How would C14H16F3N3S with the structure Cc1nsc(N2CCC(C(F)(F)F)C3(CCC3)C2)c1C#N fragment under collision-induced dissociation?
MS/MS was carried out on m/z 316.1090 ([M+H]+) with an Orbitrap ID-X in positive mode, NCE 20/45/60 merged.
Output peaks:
316.1094 (100), 276.0968 (21), 256.0897 (6), 152.0273 (8), 140.0273 (56), 135.0412 (15), 125.0165 (7), 115.0351 (20), 109.0444 (7), 99.0008 (15), 83.9898 (8), 67.0539 (8)
